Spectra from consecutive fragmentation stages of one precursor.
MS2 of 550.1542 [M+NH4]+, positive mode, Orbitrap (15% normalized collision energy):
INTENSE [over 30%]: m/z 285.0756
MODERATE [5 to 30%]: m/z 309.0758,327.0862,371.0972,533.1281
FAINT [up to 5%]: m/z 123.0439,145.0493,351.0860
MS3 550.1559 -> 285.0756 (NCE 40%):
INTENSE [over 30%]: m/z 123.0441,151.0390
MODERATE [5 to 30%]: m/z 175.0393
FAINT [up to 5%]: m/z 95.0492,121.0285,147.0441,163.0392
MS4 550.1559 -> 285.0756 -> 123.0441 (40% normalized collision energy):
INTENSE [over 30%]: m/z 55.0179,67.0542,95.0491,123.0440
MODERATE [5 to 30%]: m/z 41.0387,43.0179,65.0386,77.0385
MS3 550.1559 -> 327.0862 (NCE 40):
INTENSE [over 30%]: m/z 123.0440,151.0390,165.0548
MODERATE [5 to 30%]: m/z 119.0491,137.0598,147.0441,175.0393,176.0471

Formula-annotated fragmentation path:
C25H28NO13+ -(C9H15NO8)-> C16H13O5+ -(C9H6O3)-> C7H7O2+
C25H28NO13+ -(C7H13NO7)-> C18H15O6+
Give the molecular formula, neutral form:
C25H24O13
Class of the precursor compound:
Furanoisoflavonoids
Write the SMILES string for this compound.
O=C(O)CC(=O)OCC1OC(Oc2ccc3c(c2)OCC2c4cc5c(cc4OC32)OCO5)C(O)C(O)C1O
What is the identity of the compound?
(-)-Maackiain-3-O-glucosyl-6''-O-malonate
Which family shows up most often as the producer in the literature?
Fabaceae
